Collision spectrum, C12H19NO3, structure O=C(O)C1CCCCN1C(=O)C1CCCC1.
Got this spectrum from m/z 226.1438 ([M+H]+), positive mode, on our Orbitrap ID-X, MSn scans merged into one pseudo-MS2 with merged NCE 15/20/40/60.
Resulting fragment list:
84.081 (int. 100.0),
130.086 (int. 74.1),
69.070 (int. 31.3),
56.049 (int. 28.9),
226.144 (int. 8.5),
97.064 (int. 5.6),
41.038 (int. 4.6),
55.054 (int. 4.1),
67.054 (int. 2.0)
